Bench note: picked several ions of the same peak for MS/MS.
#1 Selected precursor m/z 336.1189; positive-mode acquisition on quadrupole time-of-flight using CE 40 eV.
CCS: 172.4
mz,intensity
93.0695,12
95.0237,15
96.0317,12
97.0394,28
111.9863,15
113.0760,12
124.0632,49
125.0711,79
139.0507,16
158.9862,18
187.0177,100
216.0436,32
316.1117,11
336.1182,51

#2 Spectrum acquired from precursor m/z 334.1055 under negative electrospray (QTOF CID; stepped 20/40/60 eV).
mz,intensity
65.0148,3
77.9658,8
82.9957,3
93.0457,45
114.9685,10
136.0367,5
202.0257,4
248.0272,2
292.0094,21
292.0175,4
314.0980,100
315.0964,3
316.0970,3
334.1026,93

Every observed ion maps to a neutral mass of 335.1116 from 336.1189 as [M+H]+; 335.1128 from 334.1055 as [M-H]-.
Q: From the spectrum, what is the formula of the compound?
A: C13H19F2N3O3S
Q: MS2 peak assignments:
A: from the [M+H]+ precursor, 216.0436 C7H10N3O3S+, 187.0177 C6H7N2O3S+, 125.0711 C6H9N2O+, 124.0632 C6H8N2O+, 97.0394 C4H5N2O+
Q: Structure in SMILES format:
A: O=S(=O)(NCC1CCCCC1(F)F)c1cnn2c1OCCC2
Q: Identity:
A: N-[(2,2-difluorocyclohexyl)methyl]-5H,6H,7H-pyrazolo[3,2-b][1,3]oxazine-3-sulfonamide
